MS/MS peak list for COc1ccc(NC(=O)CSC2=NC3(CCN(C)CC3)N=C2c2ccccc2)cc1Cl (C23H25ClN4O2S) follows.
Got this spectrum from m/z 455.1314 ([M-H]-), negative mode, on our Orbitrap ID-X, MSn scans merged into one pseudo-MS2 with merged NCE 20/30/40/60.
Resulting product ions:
44.9979,133; 57.9754,548; 112.9848,91; 184.0633,90; 199.0328,257;
200.0406,510; 242.1289,205; 258.1059,1000; 295.0506,125; 308.0584,166;
366.1238,155; 381.1478,99
